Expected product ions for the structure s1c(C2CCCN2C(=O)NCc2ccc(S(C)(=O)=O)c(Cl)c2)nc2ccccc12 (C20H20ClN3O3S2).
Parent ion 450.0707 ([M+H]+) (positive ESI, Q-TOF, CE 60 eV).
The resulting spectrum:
231.0586, 0.09 (C12H11N2OS+)
188.0533, 0.32 (C11H10NS+)
186.0374, 0.13 (C11H8NS+)
175.0450, 0.18 (C10H9NS+)
173.0296, 0.19
149.0299, 0.06 (C8H7NS+)
136.0218, 1.00 (C7H6NS+)
70.0647, 0.34 (C4H8N+)
CCS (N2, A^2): 191.9
